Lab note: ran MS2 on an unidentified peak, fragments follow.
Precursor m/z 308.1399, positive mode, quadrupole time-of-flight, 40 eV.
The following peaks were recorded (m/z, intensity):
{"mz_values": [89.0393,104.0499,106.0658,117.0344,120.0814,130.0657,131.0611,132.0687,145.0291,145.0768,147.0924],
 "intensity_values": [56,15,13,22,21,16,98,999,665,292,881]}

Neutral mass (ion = [M+H]+): 308.1399 - 1.0073 = 307.1326 Da.
Formula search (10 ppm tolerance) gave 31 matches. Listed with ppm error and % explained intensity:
C11H17N9S -0.5 ppm, 78%
C18H17N3O2 +1.8 ppm, 100%
C15H18FN3O3 -1.9 ppm, 100%
C8H15F2N9O2 +3.1 ppm, 96%
C15H21N3O2S -9.2 ppm, 100%
Parsimony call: C18H17N3O2 (+1.8 ppm, RDBE 12) beats C15H18FN3O3, which covers the fragments equally but needs more heteroatom kinds.
Assigned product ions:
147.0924 C9H11N2+, loss of C9H7NO2
145.0768 C9H9N2+, loss of C9H9NO2
145.0291 C9H5O2+, loss of C9H13N3
132.0687 C8H8N2+, loss of C10H10NO2
131.0611 C8H7N2+, loss of C10H11NO2
89.0393 C7H5+, loss of C11H13N3O2
Which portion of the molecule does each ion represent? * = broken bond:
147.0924 *C(c1nccc(C)n1)C1CC1
145.0768 *C(c1nccc(C)n1)C1CC1
145.0291 *C(=O)c1coc2ccccc12
132.0687 *c1ccnc(C(*)C2CC2)n1
With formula C18H17N3O2, the structure that explains the spectrum is Cc1ccnc(C(NC(=O)c2coc3ccccc23)C2CC2)n1.
